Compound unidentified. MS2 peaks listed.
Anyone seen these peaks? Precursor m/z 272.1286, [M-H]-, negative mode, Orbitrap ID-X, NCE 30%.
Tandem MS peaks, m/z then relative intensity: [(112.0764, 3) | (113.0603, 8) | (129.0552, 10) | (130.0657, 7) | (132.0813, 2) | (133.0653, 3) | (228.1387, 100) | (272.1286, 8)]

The [M-H]- assignment implies a neutral mass of 272.1286 + 1.0073 = 273.1359 Da.
Entry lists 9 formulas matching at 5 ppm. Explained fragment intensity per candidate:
C16H19NO3 -2.3 ppm, 100%
C7H21FN5O3P -2.7 ppm, 100%
C8H21ClFN5O2 -3.3 ppm, 79%
Coverage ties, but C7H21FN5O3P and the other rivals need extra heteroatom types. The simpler C16H19NO3 is right (-2.3 ppm; RDBE 8).
Top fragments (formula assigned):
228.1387 C15H18NO-, loss of carbon dioxide (CO2)
133.0653 C9H9O-, loss of C7H9NO2
130.0657 C9H8N-, loss of C7H10O3
Which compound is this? 2-(1-ethylcyclopropanecarbonyl)-1,2,3,4-tetrahydroisoquinoline-5-carboxylic acid, C16H19NO3, SMILES CCC1(C(=O)N2CCc3c(cccc3C(=O)O)C2)CC1.
